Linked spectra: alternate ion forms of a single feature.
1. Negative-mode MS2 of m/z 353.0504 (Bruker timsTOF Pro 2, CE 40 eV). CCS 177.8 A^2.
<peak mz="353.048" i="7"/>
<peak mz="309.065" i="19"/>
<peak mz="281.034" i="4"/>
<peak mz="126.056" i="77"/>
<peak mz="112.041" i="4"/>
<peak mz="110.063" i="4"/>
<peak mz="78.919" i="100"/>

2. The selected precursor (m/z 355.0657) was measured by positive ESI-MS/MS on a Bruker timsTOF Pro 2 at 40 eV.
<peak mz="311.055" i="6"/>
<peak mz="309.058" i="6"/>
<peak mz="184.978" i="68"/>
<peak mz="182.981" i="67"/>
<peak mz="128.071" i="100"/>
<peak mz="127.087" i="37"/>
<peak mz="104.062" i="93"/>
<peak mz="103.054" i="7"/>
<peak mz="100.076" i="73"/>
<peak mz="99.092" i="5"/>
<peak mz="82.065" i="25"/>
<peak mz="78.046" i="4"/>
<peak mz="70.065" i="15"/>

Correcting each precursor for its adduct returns 354.0577 from 353.0504 as [M-H]-; 354.0584 from 355.0657 as [M+H]+.
Chemical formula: C15H19BrN2O3
List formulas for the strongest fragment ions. from the [M+H]+ precursor, 182.981 C8H8Br+; 128.071 C6H10NO2+; 127.087 C6H11N2O+; 104.062 C8H8+; 100.076 C5H10NO+
Name: 1-({[1-(4-bromophenyl)ethyl]carbamoyl}methyl)pyrrolidine-2-carboxylic acid
Proposed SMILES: CC(NC(=O)CN1CCCC1C(=O)O)c1ccc(Br)cc1
